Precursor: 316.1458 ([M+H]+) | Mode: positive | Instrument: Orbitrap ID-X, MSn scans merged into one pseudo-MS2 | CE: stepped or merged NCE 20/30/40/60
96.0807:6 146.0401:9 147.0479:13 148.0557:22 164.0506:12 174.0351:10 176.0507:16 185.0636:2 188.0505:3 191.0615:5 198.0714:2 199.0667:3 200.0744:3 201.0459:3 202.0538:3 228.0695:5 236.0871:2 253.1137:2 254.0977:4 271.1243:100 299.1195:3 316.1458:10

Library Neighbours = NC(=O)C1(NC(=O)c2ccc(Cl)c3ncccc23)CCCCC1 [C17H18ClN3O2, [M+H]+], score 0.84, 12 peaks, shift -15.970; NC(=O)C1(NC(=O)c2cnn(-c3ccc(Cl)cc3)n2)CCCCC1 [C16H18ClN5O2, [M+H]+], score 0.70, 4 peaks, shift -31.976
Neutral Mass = 315.1383
Candidate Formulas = C8H20F2N7O2P (+0.3 ppm), C17H18FN3O2 (+0.7 ppm), C12H21F4N3S (-2.2 ppm); 18 CHNOPSFCl formulas within 5 ppm
Formula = C17H18FN3O2
Rdbe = 10
Smiles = NC(=O)C1(NC(=O)c2cnc3ccc(F)cc3c2)CCCCC1
